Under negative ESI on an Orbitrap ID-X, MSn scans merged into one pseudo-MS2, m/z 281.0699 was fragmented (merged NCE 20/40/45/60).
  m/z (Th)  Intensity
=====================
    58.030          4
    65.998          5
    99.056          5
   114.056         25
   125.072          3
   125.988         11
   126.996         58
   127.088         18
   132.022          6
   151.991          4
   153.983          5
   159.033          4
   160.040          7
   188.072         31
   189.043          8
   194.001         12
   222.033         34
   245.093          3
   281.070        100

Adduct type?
[M-H]-
So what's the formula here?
C13H15ClN2O3
In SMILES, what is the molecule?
CNC(=O)C1CCCN1C(=O)c1ccc(O)c(Cl)c1
